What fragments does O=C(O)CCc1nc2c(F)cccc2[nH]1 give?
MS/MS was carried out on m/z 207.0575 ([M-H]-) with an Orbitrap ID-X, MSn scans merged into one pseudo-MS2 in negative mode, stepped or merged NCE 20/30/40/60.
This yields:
41.0031	47 [C2HO-]
88.0191	43
114.0223	24 [C7H2N2-]
135.0362	50 [C7H4FN2-]
141.0457	65 [C9H5N2-]
148.0439	701 [C8H5FN2-]
161.0517	354 [C9H6FN2-]
163.0672	999 [C9H8FN2-]
180.0334	27
189.0465	210 [C10H6FN2O-]
207.0569	343 [C10H8FN2O2-]
